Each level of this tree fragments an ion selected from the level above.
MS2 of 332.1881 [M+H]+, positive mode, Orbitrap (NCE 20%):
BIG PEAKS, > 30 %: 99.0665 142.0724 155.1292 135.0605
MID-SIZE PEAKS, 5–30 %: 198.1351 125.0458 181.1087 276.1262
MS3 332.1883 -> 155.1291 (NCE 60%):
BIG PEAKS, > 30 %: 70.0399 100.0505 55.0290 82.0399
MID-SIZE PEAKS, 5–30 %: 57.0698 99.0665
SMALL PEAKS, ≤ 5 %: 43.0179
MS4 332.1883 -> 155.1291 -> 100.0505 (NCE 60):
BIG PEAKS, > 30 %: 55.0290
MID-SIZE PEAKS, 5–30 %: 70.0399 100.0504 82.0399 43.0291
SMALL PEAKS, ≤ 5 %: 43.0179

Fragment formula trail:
C17H23FN5O+ -(C10H8FNO)-> C7H15N4+
Question: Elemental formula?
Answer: C17H22FN5O
Question: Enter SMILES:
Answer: CC(C)(C)n1ncnc1CNC(=O)NC1CCc2cc(F)ccc21
